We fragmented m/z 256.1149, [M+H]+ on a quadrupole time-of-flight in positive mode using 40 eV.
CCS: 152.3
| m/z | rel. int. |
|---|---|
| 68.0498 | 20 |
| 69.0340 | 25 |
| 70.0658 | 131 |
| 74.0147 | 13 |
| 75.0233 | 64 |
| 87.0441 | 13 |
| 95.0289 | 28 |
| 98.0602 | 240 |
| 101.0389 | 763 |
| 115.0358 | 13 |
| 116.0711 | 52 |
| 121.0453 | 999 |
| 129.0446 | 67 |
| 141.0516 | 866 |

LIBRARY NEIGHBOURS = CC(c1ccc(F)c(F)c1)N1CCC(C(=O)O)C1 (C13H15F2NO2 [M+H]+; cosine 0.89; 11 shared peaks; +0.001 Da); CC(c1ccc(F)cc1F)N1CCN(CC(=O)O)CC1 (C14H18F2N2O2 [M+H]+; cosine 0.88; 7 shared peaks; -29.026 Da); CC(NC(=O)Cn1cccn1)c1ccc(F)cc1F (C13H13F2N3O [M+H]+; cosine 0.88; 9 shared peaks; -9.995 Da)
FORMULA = C13H15F2NO2
DIAGNOSTIC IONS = 70.0658 = pyrrolinium (proline/pyrrolidine immonium)
SMILES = CC(c1cc(F)ccc1F)N1CCC(C(=O)O)C1
